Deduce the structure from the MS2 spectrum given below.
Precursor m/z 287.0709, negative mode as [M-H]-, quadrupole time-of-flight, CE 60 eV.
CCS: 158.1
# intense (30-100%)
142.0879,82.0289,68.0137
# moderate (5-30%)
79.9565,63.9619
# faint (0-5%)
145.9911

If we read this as [M-H]-, the neutral should be 287.0709 + 1.0073 = 288.0782 Da.
For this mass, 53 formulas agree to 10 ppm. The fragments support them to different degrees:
C11H16N2O5S +0.6 ppm, 100%
C14H13ClN4O +1.3 ppm, 86%
C9H18F2N2O2S2 +1.4 ppm, 95%
C8H17FN2O6S -3.3 ppm, 100%
C9H13FN6O2S -8.0 ppm, 95%
Tie-break: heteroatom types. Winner C11H16N2O5S (+0.6 ppm, RDBE 5); runner-up C8H17FN2O6S needs more element kinds.
Assigned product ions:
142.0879 C7H12NO2-, loss of C4H3NO3S
82.0289 C4H4NO-, loss of C7H11NO4S
79.9565 O3S-, loss of C11H15N2O2
68.0137 C3H2NO-, loss of C8H13NO4S
63.9619 O2S-, loss of C11H15N2O3
Explained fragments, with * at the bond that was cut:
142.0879 *N1CCCC(C)C1C(=O)O
82.0289 *Cc1ccon1
68.0137 *c1ccon1
Taken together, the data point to CC1CCCN(S(=O)(=O)Cc2ccon2)C1C(=O)O (C11H16N2O5S).
